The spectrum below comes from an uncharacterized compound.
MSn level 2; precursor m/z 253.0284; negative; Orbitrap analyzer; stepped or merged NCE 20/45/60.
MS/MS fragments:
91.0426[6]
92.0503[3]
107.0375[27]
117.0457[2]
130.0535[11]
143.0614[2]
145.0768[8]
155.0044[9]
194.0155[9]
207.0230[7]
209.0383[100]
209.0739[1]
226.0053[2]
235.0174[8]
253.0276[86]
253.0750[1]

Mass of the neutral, [M-H]- basis: 253.0284 + 1.0073 = 254.0357 Da
With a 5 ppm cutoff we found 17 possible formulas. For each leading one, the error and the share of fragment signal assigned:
C10H10N2O4S -1.8 ppm, 99%
C7H8F2N2O6 +2.5 ppm, 74%
C10H7F5O2 -3.7 ppm, 64%
Peak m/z 130.0535 is consistent with C8H6N2-, a subformula of C10H10N2O4S but not of C7H8F2N2O6.
Preferred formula C10H10N2O4S -- -1.8 ppm, RDBE 7, strongest fragment support.
Fragment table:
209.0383 C9H9N2O2S-, loss of carbon dioxide (CO2)
194.0155 C8H6N2O2S-, loss of C2H3O2
155.0044 C6H5NO2S-, loss of C4H4NO2
145.0768 C9H9N2-, loss of CO4S
130.0535 C8H6N2-, loss of C2H3O4S
In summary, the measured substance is O=C(O)CCC1=NS(=O)(=O)c2ccccc2N1, of composition C10H10N2O4S.
